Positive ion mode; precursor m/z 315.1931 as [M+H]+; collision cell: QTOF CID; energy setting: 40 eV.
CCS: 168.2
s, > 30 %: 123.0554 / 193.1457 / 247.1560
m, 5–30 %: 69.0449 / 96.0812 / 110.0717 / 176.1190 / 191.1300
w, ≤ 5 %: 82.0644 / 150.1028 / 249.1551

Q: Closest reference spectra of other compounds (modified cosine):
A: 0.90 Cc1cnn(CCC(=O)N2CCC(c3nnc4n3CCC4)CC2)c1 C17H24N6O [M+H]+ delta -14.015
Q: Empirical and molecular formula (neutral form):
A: C16H22N6O
Q: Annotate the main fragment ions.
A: 247.1560 C13H19N4O+; 193.1457 C10H17N4+; 176.1190 C10H14N3+; 123.0554 C6H7N2O+; 69.0449 C3H5N2+
Q: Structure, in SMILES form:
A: O=C(CCn1cccn1)N1CCC(c2nnc3n2CCC3)CC1
Q: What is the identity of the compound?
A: 3-(1H-pyrazol-1-yl)-1-(4-{5H,6H,7H-pyrrolo[2,1-c][1,2,4]triazol-3-yl}piperidin-1-yl)propan-1-one
